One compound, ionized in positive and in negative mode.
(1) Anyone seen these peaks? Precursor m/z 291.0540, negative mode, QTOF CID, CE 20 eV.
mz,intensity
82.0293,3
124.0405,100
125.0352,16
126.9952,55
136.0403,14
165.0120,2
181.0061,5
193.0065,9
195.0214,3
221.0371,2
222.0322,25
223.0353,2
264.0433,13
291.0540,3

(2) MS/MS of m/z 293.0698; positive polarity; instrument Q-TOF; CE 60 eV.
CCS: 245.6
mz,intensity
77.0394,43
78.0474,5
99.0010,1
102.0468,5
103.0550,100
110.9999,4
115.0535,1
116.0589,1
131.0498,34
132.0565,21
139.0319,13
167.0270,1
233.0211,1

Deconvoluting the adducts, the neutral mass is 292.0613 from 291.0540 as [M-H]-, 292.0625 from 293.0698 as [M+H]+.
What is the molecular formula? C14H13ClN2O3. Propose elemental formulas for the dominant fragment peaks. from the [M+H]+ precursor, 139.0319 C8H8Cl+; 131.0498 C9H7O+; 103.0550 C8H7+; 102.0468 C8H6+; 77.0394 C6H5+. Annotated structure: Cc1oncc1NC(=O)C1COc2ccc(Cl)cc2C1.
